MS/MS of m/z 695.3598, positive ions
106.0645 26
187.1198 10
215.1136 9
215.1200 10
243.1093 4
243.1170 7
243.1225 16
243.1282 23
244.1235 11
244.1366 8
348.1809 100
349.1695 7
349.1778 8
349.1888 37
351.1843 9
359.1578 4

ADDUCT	[2M+H]+
FORMULA	C20H21N5O
PRECURSOR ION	C40H43N10O2+
SMILES	CC(c1cccnc1)N(C(=O)Cn1cc(-c2ccccc2)nn1)C1CC1
INSTRUMENT	Bruker timsTOF Pro 2
COLLISION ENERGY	40 eV
CCS	250.8
